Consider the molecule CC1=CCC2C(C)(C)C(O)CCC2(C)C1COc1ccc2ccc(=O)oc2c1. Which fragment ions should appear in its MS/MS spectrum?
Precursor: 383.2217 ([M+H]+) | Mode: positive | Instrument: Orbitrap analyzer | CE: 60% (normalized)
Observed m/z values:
55.0541 14 C4H7+
67.0539 20 C5H7+
69.0696 18 C5H9+
79.0540 16 C6H7+
81.0696 22 C6H9+
91.0540 29 C7H7+
93.0696 21 C7H9+
95.0853 30 C7H11+
105.0696 40 C8H9+
107.0489 20
107.0853 31 C8H11+
109.1010 19 C8H13+
119.0489 20 C8H7O+
119.0854 49 C9H11+
121.1010 12 C9H13+
133.1011 37 C10H13+
145.1008 7 C11H13+
147.1169 19 C11H15+
161.1325 9 C12H17+
163.0391 100 C9H7O3+
